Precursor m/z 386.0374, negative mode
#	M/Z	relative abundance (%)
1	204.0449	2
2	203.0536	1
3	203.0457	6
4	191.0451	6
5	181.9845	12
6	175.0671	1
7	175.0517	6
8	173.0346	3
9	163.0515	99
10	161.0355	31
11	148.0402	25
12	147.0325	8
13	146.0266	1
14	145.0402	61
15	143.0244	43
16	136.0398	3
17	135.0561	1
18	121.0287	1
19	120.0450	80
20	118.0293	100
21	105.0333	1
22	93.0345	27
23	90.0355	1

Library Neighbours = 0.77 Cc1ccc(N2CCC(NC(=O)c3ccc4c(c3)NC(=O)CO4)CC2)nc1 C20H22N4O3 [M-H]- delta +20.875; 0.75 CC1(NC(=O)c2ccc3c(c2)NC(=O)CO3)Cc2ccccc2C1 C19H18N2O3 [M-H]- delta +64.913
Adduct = [M-H]-
Formula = C18H14ClN3O3S
Fragments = 163.0515 C8H7N2O2-; 145.0402 C8H5N2O-; 143.0244 C8H3N2O-; 120.0450 C7H6NO-; 118.0293 C7H4NO-
Rdbe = 13
Smiles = O=C1COc2ccc(C(=O)NCCc3nc4cc(Cl)ccc4s3)cc2N1
Name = N-[2-(5-chloro-1,3-benzothiazol-2-yl)ethyl]-3-oxo-3,4-dihydro-2H-1,4-benzoxazine-6-carboxamide
Instrument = Bruker timsTOF Pro 2
Collision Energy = 60 eV
Ccs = 200.8
